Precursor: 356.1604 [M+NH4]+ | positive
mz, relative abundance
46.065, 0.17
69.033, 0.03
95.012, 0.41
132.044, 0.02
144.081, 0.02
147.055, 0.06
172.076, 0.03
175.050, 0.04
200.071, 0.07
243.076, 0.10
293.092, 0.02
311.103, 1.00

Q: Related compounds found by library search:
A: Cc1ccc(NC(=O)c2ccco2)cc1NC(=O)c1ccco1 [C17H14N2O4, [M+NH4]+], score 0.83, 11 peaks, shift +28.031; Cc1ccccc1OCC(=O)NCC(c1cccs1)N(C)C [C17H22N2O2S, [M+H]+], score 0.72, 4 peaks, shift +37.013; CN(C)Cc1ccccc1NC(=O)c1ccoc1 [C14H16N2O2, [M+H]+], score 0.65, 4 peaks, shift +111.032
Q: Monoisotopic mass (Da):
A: 338.1267
Q: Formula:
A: C19H18N2O4
Q: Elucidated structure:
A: c1cccc2c1C(=O)N(C)c1cc(C(=O)N3CCOCC3)ccc1O2
Q: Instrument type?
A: Orbitrap ID-X
Q: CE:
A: merged NCE 15/20/60
